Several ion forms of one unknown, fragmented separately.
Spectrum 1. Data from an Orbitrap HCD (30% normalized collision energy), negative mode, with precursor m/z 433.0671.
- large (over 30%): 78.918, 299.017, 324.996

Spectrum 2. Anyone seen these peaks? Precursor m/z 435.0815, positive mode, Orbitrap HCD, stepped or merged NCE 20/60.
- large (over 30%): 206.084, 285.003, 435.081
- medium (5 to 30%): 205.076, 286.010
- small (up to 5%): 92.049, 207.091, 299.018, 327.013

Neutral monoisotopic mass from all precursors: 434.0744 from 433.0671 as [M-H]-; 434.0742 from 435.0815 as [M+H]+.
- From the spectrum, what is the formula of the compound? C22H19BrN4O
- Identify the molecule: 3-[2-(4-BROMOPHENYL)IMIDAZO[1,2-A]PYRIDIN-3-YL]-N-[(PYRIDIN-3-YL)METHYL]PROPANAMIDE
- Please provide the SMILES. O=C(CCc1c(-c2ccc(Br)cc2)nc2ccccn12)NCc1cccnc1
